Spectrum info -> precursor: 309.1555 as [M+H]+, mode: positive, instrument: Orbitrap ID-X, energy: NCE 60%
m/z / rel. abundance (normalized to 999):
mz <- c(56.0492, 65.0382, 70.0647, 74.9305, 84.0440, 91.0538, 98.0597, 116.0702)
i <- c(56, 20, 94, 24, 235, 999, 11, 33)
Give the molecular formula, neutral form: C14H20N4O4. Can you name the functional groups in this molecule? carboxylic acid; carbamate; guanidine; benzene ring. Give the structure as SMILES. OC(=O)C(CCCN=C(N)N)NC(=O)OCc1ccccc1.
